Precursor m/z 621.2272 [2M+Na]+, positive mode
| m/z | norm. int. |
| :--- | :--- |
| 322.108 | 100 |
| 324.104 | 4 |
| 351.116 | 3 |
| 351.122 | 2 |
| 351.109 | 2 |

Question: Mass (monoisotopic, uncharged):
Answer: 299.1191
Question: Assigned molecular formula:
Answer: C14H21NO4S
Question: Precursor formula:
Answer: C28H42N2NaO8S2+
Question: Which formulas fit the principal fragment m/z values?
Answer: 322.108 C14H21NNaO4S+
Question: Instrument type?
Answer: Bruker timsTOF Pro 2
Question: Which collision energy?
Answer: 20 eV
Question: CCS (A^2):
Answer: 251.9
